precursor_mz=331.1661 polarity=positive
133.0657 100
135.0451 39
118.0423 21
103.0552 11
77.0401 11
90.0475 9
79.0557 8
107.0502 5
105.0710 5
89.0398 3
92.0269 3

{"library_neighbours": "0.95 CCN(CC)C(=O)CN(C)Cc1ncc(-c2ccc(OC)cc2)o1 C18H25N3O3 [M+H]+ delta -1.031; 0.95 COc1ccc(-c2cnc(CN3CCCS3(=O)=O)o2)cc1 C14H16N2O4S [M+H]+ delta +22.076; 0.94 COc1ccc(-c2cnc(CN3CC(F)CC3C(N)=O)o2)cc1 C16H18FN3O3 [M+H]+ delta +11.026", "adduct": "[M+H]+", "formula": "C18H22N2O4", "diagnostic_ions": "77.0401 = phenyl", "smiles": "COC(=O)C1(NCc2ncc(-c3ccc(OC)cc3)o2)CCCC1", "instrument": "Bruker timsTOF Pro 2", "collision_energy": "60 eV", "ccs": "184.0"}
